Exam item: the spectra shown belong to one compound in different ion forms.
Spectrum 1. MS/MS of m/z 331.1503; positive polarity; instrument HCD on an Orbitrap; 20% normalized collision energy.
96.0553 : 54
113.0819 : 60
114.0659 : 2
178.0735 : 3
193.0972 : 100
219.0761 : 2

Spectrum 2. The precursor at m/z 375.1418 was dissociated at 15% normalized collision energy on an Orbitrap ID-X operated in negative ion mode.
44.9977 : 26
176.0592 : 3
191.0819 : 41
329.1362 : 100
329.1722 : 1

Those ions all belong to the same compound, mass 330.1430 from 331.1503 as [M+H]+, 330.1436 from 375.1418 as [M+HCOO]-.
1. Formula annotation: C15H18N6O3
2. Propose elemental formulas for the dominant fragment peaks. from the [M+H]+ precursor, 193.0972 C10H13N2O2+; 178.0735 C9H10N2O2+; 113.0819 C4H9N4+; 96.0553 C4H6N3+
3. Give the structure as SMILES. COc1cc2c(cc1NC(=O)NCc1cnn(C)n1)NC(=O)CC2
